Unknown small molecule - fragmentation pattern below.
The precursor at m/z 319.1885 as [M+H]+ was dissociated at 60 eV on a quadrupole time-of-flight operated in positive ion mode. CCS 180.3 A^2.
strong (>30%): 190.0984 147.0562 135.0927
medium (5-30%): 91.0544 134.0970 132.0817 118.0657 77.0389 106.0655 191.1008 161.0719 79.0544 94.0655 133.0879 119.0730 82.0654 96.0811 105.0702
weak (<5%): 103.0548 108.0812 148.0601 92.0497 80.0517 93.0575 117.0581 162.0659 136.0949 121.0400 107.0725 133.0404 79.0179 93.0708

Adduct [M+H]+ -> M = 319.1885 - 1.0073 = 318.1812 Da
Got 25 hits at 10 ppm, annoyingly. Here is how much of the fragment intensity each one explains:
C12H23FN6O3 -1.1 ppm, 45%
C15H22N6O2 +2.5 ppm, 93%
C13H27N4O3P -2.7 ppm, 45%
C10H23ClN10 +5.2 ppm, 84%
C10H20F2N10 -8.9 ppm, 51%
The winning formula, C15H22N6O2, shows a +2.5 ppm deviation and RDBE 8.
With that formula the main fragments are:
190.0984 C10H12N3O+, loss of C5H11N3O
161.0719 C9H9N2O+, loss of C6H14N4O
147.0562 C8H7N2O+, loss of C7H16N4O
135.0927 C8H11N2+, loss of C7H12N4O2
118.0657 C8H8N+, loss of C7H15N5O2
106.0655 C7H8N+, loss of C8H15N5O2
94.0655 C6H8N+, loss of C9H15N5O2
79.0544 C6H7+, loss of C9H16N6O2
77.0389 C6H5+, loss of C9H18N6O2
Result: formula C15H22N6O2, SMILES CC(C)c1noc(CN2CCCC(c3cc(C(N)=O)[nH]n3)C2)n1
Exact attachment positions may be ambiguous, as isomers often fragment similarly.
